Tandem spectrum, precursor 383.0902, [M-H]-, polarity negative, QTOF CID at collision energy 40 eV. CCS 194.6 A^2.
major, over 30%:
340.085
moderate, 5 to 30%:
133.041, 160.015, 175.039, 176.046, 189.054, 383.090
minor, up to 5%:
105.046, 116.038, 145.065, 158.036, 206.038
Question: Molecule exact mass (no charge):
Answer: 384.0989
Question: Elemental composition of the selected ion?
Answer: C19H16ClN4O3-
Question: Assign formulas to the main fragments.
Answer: 176.046 C8H6N3O2-, 160.015 C7H2N3O2-
Question: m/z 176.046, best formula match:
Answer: C8H6N3O2-
Question: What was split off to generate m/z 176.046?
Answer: C11H10ClNO
Question: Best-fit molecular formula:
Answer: C19H17ClN4O3
Question: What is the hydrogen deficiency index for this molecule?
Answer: 13
Question: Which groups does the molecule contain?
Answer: amide; benzene ring; pyridine; pyrimidine; aryl chloride
Question: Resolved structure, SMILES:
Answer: Cc1cc(C(=O)NCC2(c3cccc(Cl)c3)CC2)nc2nc(O)[nH]c(=O)c12
